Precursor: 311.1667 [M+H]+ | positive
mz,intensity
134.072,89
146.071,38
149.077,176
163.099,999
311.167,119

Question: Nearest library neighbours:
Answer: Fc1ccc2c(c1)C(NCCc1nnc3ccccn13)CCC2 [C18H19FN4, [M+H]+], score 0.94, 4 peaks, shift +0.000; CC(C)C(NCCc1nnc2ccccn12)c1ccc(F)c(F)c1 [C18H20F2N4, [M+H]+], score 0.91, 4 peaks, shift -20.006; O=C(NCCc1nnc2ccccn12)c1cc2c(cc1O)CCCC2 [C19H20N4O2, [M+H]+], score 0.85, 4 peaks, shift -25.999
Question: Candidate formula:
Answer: C18H19FN4
Question: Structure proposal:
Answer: c1ccc2nnc(CCNC3CCCc4cc(F)ccc43)n2c1
Question: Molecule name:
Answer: 6-fluoro-N-(2-{[1,2,4]triazolo[4,3-a]pyridin-3-yl}ethyl)-1,2,3,4-tetrahydronaphthalen-1-amine
Question: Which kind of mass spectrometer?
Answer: Bruker timsTOF Pro 2
Question: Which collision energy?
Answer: 20 eV
Question: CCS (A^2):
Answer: 170.4
